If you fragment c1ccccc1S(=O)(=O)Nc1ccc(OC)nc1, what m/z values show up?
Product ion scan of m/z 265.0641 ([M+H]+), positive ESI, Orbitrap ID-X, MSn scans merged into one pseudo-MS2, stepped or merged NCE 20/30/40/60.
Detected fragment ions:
109.0395 100% (C5H5N2O+)
124.0628 83% (C6H8N2O+)
265.0642 74% (C12H13N2O3S+)
54.0338 37%
82.0286 35%
81.0446 28% (C4H5N2+)
55.0178 19%
123.0550 5% (C6H7N2O+)
96.0443 3% (C5H6NO+)
79.0211 2%
